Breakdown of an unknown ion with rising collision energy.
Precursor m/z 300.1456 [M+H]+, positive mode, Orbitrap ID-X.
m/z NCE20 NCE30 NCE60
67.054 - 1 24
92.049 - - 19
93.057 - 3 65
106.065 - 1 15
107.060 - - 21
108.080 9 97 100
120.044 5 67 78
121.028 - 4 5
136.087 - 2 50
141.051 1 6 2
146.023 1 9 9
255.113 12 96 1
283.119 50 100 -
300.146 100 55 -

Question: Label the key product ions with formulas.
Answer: 283.119 C15H15N4O2+; 136.087 C7H10N3+; 120.044 C7H6NO+; 107.060 C6H7N2+; 106.065 C7H8N+; 93.057 C6H7N+; 92.049 C6H6N+; 67.054 C5H7+
Question: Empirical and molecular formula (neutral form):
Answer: C15H17N5O2
Question: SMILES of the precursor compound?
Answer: Cn1nnc2c1CC(C(=O)Nc1ccc(C(N)=O)cc1)CC2
